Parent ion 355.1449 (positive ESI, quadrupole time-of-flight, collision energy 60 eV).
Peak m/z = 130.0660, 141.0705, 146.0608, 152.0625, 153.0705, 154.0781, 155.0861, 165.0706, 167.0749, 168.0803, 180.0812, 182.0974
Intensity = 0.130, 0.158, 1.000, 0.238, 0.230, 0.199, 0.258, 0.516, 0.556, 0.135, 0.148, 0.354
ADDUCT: [M+H]+
FORMULA: C23H18N2O2
GROUPS: amide, benzene ring, pyridine
SMILES: O=C(Cn1ccc(=O)c2ccccc21)Nc1ccc(-c2ccccc2)cc1
NAME: N-{[1,1'-biphenyl]-4-yl}-2-(4-oxo-1,4-dihydroquinolin-1-yl)acetamide
